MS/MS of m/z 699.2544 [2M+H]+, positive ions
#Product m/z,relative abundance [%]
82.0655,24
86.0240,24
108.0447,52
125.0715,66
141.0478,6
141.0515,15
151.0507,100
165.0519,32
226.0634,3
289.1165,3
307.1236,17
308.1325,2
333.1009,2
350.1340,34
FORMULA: C17H17F2N3O3
PRECURSOR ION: C34H35F4N6O6+
FRAGMENTS: 151.0507 C7H7N2O2+; 125.0715 C6H9N2O+; 108.0447 C6H6NO+; 86.0240 C3H4NO2+; 82.0655 C5H8N+
SMILES: c1c(C2CC(O)CN2C(=O)c2cc(C(N)=O)cn2C)ccc(F)c1F
NAME: 5-[2-(3,4-difluorophenyl)-4-hydroxypyrrolidine-1-carbonyl]-1-methyl-1H-pyrrole-3-carboxamide
INSTRUMENT: Bruker timsTOF Pro 2
COLLISION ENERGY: 60 eV
CCS: 244.8
